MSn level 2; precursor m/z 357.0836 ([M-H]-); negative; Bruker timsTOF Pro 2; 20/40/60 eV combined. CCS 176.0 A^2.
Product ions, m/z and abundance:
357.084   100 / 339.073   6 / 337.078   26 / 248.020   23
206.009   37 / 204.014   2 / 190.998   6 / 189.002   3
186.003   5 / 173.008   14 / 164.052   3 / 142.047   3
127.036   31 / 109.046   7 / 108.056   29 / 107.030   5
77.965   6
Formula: C14H16F2N4O3S. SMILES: Cc1ccc(S(=O)(=O)NCC2CCC(c3ncn[nH]3)O2)c(F)c1F.
